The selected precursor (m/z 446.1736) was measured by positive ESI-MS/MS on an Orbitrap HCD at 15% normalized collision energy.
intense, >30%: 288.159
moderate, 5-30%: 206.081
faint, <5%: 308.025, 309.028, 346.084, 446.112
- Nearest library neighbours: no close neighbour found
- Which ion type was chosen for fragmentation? [M+H]+
- Chemical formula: C24H28ClNO5
- Give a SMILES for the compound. COc1cc(C2C(C(=O)OC3CCCCC3)=C(C)NC3=C2C(=O)CCC3)cc(Cl)c1O
